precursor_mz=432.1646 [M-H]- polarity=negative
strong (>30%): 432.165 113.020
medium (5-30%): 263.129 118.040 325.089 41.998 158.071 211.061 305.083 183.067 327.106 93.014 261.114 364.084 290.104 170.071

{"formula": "C24H21F2N5O", "groups": "amide, benzene ring, pyridine, pyrrolidine, aryl fluoride", "smiles": "Fc1ccc(F)c(C(=O)N2CCC3(C2)Nc2cccnc2N=C3NCc2ccccc2)c1", "instrument": "Orbitrap ID-X", "collision_energy": "stepped or merged NCE 20/45/60"}
